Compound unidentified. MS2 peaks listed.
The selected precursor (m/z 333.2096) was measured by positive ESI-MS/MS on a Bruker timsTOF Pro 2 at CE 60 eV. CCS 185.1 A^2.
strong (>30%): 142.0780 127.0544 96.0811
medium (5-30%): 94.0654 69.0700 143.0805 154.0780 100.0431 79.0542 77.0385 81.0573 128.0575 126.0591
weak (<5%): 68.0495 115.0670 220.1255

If [M+H]+ is correct, the neutral compound is 333.2096 - 1.0073 = 332.2023 Da.
21 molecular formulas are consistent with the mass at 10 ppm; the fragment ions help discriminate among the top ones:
C20H29ClN2 +1.2 ppm, 89%
C18H25FN4O +3.3 ppm, 95%
C21H24N4 +6.7 ppm, 90%
In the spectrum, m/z 126.0591 is attributed to C6H7FN2+ from C18H25FN4O, which C21H24N4 cannot reproduce.
Given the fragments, C18H25FN4O is the most plausible formula (+3.3 ppm; RDBE 8).
Fragment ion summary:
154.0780 C7H9FN3+, loss of C11H17NO
142.0780 C6H9FN3+, loss of C12H17NO
96.0811 C6H10N+, loss of C12H16FN3O
94.0654 C6H8N+, loss of C12H18FN3O
79.0542 C6H7+, loss of C12H19FN4O
77.0385 C6H5+, loss of C12H21FN4O
69.0700 C5H9+, loss of C13H17FN4O
Substructures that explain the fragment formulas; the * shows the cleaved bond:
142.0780 *Nc1ncnc(CC)c1F
96.0811 *N1CC2CCC2(*)C1
94.0654 *N1CC2CCC2(*)C1
69.0700 *C1CCCC1
Verdict: CCc1ncnc(NC23CCC2CN(C(=O)C2CCCC2)C3)c1F (formula C18H25FN4O).
